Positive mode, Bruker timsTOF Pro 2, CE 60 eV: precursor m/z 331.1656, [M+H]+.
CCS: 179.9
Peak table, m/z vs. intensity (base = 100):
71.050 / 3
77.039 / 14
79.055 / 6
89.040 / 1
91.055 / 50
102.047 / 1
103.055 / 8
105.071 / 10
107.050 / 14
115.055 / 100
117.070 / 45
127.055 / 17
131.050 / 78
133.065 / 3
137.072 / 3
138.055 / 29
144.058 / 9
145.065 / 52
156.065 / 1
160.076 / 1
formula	C18H22N2O4
smiles	CCCc1cc(C(=O)NC2(COC)COc3ccccc3C2)no1
